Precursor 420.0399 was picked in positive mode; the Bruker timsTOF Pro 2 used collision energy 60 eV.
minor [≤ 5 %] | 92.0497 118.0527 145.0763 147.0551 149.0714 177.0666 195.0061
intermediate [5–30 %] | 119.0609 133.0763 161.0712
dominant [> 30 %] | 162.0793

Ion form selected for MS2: [M+H]+. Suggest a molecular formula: C16H13ClF3N3O3S. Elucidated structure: c1cc(S(=O)(=O)Nc2cc(C(F)(F)F)ccc2Cl)cc2c1n(C)c(=O)n2C. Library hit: N-[2-chloro-5-(trifluoromethyl)phenyl]-1,3-dimethyl-2-oxo-2,3-dihydro-1H-1,3-benzodiazole-5-sulfonamide.
